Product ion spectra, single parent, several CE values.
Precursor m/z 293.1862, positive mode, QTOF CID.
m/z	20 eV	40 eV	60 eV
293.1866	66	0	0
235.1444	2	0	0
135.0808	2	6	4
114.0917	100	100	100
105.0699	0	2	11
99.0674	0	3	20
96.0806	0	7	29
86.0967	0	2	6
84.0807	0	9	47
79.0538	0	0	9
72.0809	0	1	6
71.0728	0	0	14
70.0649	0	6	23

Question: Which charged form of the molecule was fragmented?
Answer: [M+H]+
Question: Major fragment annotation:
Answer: 114.0917 C6H12NO+, 105.0699 C8H9+, 99.0674 C5H9NO+, 96.0806 C6H10N+, 84.0807 C5H10N+, 71.0728 C4H9N+, 70.0649 C4H8N+
Question: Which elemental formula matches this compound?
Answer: C16H24N2O3
Question: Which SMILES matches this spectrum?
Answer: COc1ccc(CCNC(=O)CN2CCOC(C)C2)cc1
